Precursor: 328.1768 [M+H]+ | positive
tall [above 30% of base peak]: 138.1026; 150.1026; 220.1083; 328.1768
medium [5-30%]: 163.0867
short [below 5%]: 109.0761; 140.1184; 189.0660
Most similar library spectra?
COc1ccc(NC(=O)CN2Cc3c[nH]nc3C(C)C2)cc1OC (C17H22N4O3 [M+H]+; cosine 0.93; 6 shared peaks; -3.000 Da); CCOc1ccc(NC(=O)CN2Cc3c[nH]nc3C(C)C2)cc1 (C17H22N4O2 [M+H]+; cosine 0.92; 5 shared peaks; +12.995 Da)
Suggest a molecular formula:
C17H21N5O2
Label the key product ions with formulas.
220.1083 C11H14N3O2+; 163.0867 C9H11N2O+; 150.1026 C8H12N3+; 138.1026 C7H12N3+
Candidate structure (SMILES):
CC(=O)Nc1cccc(NC(=O)CN2Cc3cn[nH]c3C(C)C2)c1
Which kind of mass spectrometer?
Orbitrap ID-X
Which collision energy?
NCE 20%
